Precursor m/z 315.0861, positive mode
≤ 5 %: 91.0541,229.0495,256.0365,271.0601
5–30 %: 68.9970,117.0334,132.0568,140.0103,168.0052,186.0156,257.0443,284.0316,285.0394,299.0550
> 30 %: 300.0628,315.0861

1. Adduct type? [M+H]+
2. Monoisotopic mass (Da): 314.0790
3. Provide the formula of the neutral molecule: C17H14O6
4. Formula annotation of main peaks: 300.0628 C16H12O6+; 299.0550 C16H11O6+; 285.0394 C15H9O6+; 284.0316 C15H8O6+; 271.0601 C15H11O5+; 257.0443 C14H9O5+; 256.0365 C14H8O5+; 91.0541 C7H7+
5. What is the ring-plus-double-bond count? 11
6. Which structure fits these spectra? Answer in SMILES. COc1ccc(-c2coc3cc(O)c(OC)c(O)c3c2=O)cc1
7. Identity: Irisolidone
8. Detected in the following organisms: Pueraria montana, Iris tingitana and 6 more
9. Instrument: Orbitrap ID-X, MSn scans merged into one pseudo-MS2
10. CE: stepped or merged NCE 20/40/45/60
